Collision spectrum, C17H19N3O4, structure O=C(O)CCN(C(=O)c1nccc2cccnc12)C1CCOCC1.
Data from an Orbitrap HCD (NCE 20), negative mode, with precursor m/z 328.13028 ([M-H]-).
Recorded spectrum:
* [129.04536]=7 (C8H5N2-)
* [143.06084]=24
* [157.07640]=34
* [171.05562]=2 (C10H7N2O-)
* [201.06615]=4
* [256.10843]=100 (C14H14N3O2-)
* [284.13986]=23 (C16H18N3O2-)
* [328.12973]=32 (C17H18N3O4-)
